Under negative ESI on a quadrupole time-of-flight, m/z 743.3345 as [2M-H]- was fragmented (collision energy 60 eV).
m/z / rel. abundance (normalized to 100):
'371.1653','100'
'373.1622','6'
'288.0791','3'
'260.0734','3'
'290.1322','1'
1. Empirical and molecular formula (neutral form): C20H25ClN4O
2. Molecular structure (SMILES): c1c(Cl)cccc1C(NC(=O)C1CCc2[nH]nnc2C1)C1CCCCC1
3. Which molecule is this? N-[(3-chlorophenyl)(cyclohexyl)methyl]-4,5,6,7-tetrahydro-1H-1,2,3-benzotriazole-5-carboxamide
